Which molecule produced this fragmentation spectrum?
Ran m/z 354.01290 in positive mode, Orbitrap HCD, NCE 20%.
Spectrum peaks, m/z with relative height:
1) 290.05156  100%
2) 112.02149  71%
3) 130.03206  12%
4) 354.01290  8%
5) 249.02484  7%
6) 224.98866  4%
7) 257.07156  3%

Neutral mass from [M+H]+: 354.01290 - 1.0073 = 353.0056 Da.
Taking C14H12ClN3O2S2 from the 63 candidates at 5 ppm (-0.9 ppm error, RDBE 10).
Fragment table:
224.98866 C9H6ClN2OS+, loss of C5H7NOS
112.02149 C5H6NS+, loss of C9H7ClN2O2S
Substructures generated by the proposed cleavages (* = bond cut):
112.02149 *Cc1csc(C)n1
These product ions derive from Cc1nc(CS(=O)(=O)c2nccn2-c2cccc(Cl)c2)cs1, molecular formula C14H12ClN3O2S2.
